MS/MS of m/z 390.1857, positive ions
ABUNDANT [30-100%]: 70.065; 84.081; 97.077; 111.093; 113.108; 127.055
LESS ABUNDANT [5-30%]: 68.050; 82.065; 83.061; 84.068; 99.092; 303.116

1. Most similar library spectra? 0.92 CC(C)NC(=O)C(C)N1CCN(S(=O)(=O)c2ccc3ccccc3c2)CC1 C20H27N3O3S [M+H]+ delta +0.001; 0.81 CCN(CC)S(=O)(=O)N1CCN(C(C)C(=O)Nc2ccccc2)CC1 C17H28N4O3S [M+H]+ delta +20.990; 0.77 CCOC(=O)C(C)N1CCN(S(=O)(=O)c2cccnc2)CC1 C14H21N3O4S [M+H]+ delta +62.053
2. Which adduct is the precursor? [M+H]+
3. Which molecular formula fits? C20H27N3O3S
4. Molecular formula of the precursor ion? C20H28N3O3S+
5. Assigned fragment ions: 303.116 C16H19N2O2S+; 127.055 C10H7+; 113.108 C6H13N2+; 111.093 C6H11N2+; 97.077 C5H9N2+; 84.081 C5H10N+; 84.068 C4H8N2+; 70.065 C4H8N+
6. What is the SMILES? CCCNC(=O)C(C)N1CCN(S(=O)(=O)c2ccc3ccccc3c2)CC1
7. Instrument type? Bruker timsTOF Pro 2
8. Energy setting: 60 eV
9. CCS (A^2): 202.0
